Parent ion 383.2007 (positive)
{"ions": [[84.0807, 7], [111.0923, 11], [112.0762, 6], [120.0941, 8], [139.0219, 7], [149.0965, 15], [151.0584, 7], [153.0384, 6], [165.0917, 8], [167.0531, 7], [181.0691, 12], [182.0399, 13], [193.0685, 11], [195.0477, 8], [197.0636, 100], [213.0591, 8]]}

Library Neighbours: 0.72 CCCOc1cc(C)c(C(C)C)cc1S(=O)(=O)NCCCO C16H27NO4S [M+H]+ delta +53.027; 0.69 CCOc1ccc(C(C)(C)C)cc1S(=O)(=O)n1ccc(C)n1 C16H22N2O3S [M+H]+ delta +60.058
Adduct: [M+H]+
Neutral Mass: 382.1926
Formula: C19H30N2O4S
Fragments: 197.0636 C10H13O2S+; 193.0685 C11H13OS+; 182.0399 C9H10O2S+; 181.0691 C10H13OS+; 149.0965 C10H13O+
Diagnostic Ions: 84.0807 = tetrahydropyridinium (piperidine type)
Smiles: CCCOc1cc(C)c(C(C)C)cc1S(=O)(=O)N1CCC(C(N)=O)CC1
Instrument: Bruker timsTOF Pro 2
Collision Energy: 40 eV
Ccs: 191.9
